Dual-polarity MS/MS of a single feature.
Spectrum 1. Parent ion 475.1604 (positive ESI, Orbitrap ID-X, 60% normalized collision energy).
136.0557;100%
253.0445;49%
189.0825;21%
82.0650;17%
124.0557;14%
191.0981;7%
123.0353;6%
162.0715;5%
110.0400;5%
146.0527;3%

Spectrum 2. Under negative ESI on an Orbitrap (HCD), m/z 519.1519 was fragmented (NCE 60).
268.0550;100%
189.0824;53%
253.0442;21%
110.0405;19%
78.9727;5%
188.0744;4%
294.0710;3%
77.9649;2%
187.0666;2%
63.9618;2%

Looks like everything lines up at 474.1531 from 475.1604 as [M+H]+, 474.1537 from 519.1519 as [M+HCOO]- neutral.
FORMULA	C23H24F2N4O3S
FRAGMENTS	from the [M+HCOO]- precursor, 110.0405 C6H5FN-, 78.9727 HNO2S-
SMILES	Cc1nn(-c2ccc(F)cc2)c(C)c1S(=O)(=O)N1CCC(C(=O)Nc2ccccc2F)CC1
